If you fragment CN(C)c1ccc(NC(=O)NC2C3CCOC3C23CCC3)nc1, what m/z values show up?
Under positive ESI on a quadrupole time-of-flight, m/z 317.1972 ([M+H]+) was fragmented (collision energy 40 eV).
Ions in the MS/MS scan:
77.0397,23 (C6H5+);79.0554,52 (C6H7+);81.0711,28 (C6H9+);91.0553,62 (C7H7+);93.0707,28 (C7H9+);94.0657,22 (C6H8N+);109.0701,47;121.0772,167 (C7H9N2+);123.0801,52 (C8H11O+);136.0879,110 (C7H10N3+);137.0963,55 (C9H13O+);138.1034,568 (C7H12N3+);164.0827,999 (C8H10N3O+)
